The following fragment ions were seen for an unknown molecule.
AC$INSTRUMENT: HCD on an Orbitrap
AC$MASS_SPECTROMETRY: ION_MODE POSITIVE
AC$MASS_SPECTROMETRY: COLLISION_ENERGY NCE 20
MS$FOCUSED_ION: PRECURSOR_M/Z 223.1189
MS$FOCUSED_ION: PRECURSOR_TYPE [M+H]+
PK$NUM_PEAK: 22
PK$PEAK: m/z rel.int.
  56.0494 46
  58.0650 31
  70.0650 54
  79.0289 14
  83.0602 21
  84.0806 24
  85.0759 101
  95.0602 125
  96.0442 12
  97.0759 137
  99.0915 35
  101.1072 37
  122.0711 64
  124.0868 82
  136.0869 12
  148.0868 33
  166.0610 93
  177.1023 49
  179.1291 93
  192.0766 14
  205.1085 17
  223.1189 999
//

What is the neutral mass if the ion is [M+H]+? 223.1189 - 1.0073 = 222.1116 Da.
Exam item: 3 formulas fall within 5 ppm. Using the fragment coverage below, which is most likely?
C10H14N4O2 -0.2 ppm, 100%
C10H22OS2 +1.9 ppm, 0%
C5H15ClN8 +3.6 ppm, 44%
Peak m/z 179.1291 is consistent with C9H15N4+, a subformula of C10H14N4O2 but not of C5H15ClN8.
The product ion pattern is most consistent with C10H14N4O2 (mass error -0.2 ppm, RDBE 6).
Diagnostic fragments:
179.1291 C9H15N4+, loss of carbon dioxide (CO2)
166.0610 C7H8N3O2+, loss of C3H7N
124.0868 C6H10N3+, loss of C4H5NO2
97.0759 C5H9N2+, loss of C5H6N2O2
85.0759 C4H9N2+, loss of C6H6N2O2
Taken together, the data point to 6-(4-methylpiperazin-1-yl)pyridazine-3-carboxylic acid (C10H14N4O2; CN1CCN(c2ccc(C(=O)O)nn2)CC1).
